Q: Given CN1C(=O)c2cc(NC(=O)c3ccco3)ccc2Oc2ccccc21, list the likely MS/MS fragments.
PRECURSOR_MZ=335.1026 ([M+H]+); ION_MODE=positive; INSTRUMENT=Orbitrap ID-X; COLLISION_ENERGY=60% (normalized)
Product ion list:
65.039 [9] (C5H5+)
93.033 [3] (C6H5O+)
95.013 [100] (C5H3O2+)
121.028 [24] (C7H5O2+)
130.065 [4]
148.039 [4] (C8H6NO2+)
158.060 [3] (C10H8NO+)
186.055 [3] (C11H8NO2+)
195.092 [11] (C13H11N2+)
214.050 [8] (C12H8NO3+)
225.066 [6] (C13H9N2O2+)
239.082 [14] (C14H11N2O2+)
267.077 [2] (C15H11N2O3+)
302.069 [2] (C18H10N2O3+)
